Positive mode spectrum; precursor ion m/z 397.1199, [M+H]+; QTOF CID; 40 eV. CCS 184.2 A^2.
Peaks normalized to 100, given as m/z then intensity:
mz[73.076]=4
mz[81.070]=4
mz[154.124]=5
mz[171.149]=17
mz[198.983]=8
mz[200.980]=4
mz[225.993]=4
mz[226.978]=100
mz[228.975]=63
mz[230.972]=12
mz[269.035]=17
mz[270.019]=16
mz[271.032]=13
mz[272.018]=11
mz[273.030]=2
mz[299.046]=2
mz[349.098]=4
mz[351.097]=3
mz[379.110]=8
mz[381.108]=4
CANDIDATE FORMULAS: C18H22Cl2N4O2 (+1.6 ppm), C20H22ClFO5 (-3.4 ppm), C14H14F2N8O4 (+5.1 ppm); 188 CHNOPSFCl formulas within 10 ppm
FORMULA: C18H22Cl2N4O2
FRAGMENTS: 270.019 C11H10Cl2N3O+; 269.035 C11H11Cl2N4+; 226.978 C9H5Cl2N2O+; 198.983 C8H5Cl2N2+; 171.149 C9H19N2O+
RDBE: 9
SMILES: O=C(Cc1cn2cc(Cl)cc(Cl)c2n1)N1CCNCCC12CCOCC2
NAME: 2-{6,8-dichloroimidazo[1,2-a]pyridin-2-yl}-1-{3-oxa-7,10-diazaspiro[5.6]dodecan-7-yl}ethan-1-one
